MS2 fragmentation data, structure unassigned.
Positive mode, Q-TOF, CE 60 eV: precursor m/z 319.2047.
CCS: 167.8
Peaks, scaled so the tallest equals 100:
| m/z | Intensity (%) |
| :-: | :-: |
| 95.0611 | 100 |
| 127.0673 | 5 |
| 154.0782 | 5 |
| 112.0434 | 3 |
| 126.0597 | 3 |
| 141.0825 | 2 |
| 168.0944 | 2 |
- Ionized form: [M+H]+
- Neutral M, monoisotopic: 318.1968
- Ion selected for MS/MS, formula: C16H24FN6+
- Identify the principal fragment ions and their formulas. 154.0782 C7H9FN3+, 127.0673 C6H8FN2+, 95.0611 C5H7N2+
- What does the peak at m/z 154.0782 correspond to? C7H9FN3+
- Single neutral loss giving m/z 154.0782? C9H15N3
- Give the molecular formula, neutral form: C16H23FN6
- How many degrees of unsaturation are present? 8
- Which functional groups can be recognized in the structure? tertiary amine; aniline nitrogen; pyrazole; pyrimidine; aryl fluoride
- Give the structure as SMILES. CCc1ncnc(N2CCCN(Cc3cnn(C)c3)CC2)c1F
